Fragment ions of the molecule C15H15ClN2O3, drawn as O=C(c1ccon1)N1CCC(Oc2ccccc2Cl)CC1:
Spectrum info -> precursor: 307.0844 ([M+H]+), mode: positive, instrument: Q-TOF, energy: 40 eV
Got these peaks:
# big peaks (over 30%)
96.0089 [C4H2NO2+]
# mid-size peaks (5 to 30%)
125.0354 [C5H5N2O2+]	110.0609 [C6H8NO+]	83.0730 [C5H9N+]	82.0657 [C5H8N+]	82.0292 [C4H4NO+]
# small peaks (up to 5%)
179.0819 [C9H11N2O2+]	92.0504 [C6H6N+]	70.0291 [C3H4NO+]	68.0498 [C4H6N+]	67.0549 [C5H7+]
